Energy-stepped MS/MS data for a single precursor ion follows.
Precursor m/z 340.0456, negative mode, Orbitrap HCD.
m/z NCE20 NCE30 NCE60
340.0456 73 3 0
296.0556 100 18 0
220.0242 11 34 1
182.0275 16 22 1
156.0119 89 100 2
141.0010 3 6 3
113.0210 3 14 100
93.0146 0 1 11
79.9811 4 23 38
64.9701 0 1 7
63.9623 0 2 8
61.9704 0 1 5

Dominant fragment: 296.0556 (C14H12F2NO2S-) at low energy, 113.0210 (C6H3F2-) at high energy.
In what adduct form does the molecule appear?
[M-H]-
Fragment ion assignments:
296.0556 C14H12F2NO2S-; 113.0210 C6H3F2-; 93.0146 C6H2F-; 79.9811 H2NO2S-
Deduce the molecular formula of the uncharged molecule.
C15H13F2NO4S
Can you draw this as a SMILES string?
CC(NS(=O)(=O)c1cccc(C(=O)O)c1)c1cc(F)ccc1F
